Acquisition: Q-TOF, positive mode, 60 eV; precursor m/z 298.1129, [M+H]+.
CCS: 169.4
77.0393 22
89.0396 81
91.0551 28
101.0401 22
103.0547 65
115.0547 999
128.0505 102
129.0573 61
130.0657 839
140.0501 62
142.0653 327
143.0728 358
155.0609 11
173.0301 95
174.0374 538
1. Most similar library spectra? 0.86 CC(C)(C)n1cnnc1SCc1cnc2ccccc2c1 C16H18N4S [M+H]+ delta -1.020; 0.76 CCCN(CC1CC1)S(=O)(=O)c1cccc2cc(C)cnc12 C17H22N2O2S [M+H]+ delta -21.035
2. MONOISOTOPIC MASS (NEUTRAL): 297.1048
3. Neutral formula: C15H15N5S
4. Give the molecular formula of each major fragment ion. 174.0374 C10H8NS+; 143.0728 C10H9N+; 130.0657 C9H8N+
5. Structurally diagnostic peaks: 77.0393 = phenyl
6. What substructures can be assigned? thioether, benzene ring, pyridine
7. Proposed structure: Nc1nnc(SCc2cnc3ccccc3c2)n1C1CC1
